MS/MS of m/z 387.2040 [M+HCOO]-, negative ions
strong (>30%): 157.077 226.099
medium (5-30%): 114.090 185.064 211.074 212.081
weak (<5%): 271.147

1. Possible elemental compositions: C19H26N4O2 (+0.6 ppm), C12H26N10S (-1.4 ppm), C13H28F2N4O4 (-6.0 ppm), C14H32FN2O4P (-7.5 ppm), C15H32ClFN2O3 (-8.0 ppm); 33 CHNOPSFCl formulas within 10 ppm
2. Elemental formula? C19H26N4O2
3. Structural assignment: Cc1nccn1-c1ccc(C(C)NC(=O)N2CCC(CO)CC2)cc1
4. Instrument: Bruker timsTOF Pro 2
5. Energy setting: 40 eV
6. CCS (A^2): 207.5
